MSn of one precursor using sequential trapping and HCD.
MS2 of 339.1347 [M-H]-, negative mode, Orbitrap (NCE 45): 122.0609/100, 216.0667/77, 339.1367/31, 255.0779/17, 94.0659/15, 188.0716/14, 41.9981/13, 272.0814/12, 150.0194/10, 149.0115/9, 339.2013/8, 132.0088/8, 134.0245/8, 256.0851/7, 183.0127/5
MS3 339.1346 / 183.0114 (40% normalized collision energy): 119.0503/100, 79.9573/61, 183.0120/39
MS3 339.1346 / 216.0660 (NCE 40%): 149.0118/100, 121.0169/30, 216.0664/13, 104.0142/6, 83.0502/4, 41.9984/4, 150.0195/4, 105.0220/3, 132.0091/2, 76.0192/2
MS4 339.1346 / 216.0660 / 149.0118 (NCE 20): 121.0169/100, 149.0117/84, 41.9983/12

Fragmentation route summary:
C19H19N2O4-, minus C7H9NO gives C12H10NO3-, minus C5H7 gives C7H3NO3-
FORMULA	C19H20N2O4
SMILES	CCc1cc(C(=O)Nc2ccc3c(c2)OC2(CCCC2)O3)cc(=O)[nH]1
